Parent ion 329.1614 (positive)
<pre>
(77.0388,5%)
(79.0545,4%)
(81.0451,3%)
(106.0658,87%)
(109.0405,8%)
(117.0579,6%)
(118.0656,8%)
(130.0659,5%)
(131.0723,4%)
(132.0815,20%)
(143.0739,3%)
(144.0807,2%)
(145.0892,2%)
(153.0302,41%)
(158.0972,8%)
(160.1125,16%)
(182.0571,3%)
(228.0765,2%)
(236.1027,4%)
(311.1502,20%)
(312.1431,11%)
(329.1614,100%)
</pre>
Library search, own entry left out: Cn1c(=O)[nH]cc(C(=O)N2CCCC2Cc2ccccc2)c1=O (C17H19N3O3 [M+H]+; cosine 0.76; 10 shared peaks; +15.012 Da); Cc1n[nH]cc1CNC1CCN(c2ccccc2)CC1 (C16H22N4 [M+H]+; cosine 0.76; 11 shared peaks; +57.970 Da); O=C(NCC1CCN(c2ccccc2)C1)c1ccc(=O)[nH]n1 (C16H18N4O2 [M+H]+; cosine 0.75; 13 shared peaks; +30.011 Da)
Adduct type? [M+H]+
What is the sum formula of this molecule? C17H20N4O3
Calculated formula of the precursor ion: C17H21N4O3+
How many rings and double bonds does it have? 10
2D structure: Cn1nc(C(=O)O)cc1C(=O)NCCC1CCc2ccccc2N1
Which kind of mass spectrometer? Bruker timsTOF Pro 2
Energy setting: stepped 20/40/60 eV
CCS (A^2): 182.8
